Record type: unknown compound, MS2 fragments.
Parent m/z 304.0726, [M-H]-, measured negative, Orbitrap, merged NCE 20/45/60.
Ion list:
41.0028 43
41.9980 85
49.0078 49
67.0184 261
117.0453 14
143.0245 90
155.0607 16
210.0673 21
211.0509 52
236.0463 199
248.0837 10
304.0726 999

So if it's [M-H]-, the molecule itself is 304.0726 + 1.0073 = 305.0799 Da.
With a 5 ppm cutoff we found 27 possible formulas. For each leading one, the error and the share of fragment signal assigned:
C17H11N3O3 -0.5 ppm, 100%
C8H13FN7O3P -0.9 ppm, 100%
C9H15N5O5S +1.6 ppm, 99%
C12H12ClN7O +2.3 ppm, 99%
C11H12N7O2P +2.8 ppm, 99%
Coverage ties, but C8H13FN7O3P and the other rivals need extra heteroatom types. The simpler C17H11N3O3 is right (-0.5 ppm; RDBE 14).
Given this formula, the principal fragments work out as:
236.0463 C13H6N3O2-, loss of C4H4O
67.0184 C4H3O-, loss of C13H7N3O2
49.0078 C4H-, loss of C13H9N3O3
41.9980 CNO-, loss of C16H10N2O2; cyanate
Candidate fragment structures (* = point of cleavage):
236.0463 *C(=O)Nc1cccc(-c2nc3ncccc3o2)c1
67.0184 *c1ccco1
Conclusion: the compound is O=C(Nc1cccc(-c2nc3ncccc3o2)c1)c1ccco1, formula C17H11N3O3.
